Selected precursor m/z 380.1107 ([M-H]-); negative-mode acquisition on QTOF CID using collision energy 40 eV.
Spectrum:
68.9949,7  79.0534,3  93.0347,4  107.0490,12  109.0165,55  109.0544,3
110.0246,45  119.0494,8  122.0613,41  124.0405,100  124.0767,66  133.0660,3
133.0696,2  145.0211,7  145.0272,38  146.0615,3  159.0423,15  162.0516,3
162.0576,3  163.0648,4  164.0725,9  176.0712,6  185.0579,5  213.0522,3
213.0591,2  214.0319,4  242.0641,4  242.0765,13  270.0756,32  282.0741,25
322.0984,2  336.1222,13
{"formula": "C19H18F3NO4", "name": "2-methyl-5-[(N-methyl-1-{2-[2-(trifluoromethyl)phenyl]cyclopropyl}formamido)methyl]furan-3-carboxylic acid", "smiles": "Cc1oc(CN(C)C(=O)C2CC2c2ccccc2C(F)(F)F)cc1C(=O)O"}
